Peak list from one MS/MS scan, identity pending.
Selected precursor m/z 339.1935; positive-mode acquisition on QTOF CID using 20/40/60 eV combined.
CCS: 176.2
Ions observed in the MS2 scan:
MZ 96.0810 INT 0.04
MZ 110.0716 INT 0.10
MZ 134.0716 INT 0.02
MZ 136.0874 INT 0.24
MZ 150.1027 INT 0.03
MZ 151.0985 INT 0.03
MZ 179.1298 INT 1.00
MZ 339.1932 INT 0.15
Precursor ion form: [M+H]+
Neutral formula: C18H22N6O
Which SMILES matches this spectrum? Cc1nc(C2CCCN(CCc3nc(-c4ccccc4)no3)C2)n[nH]1
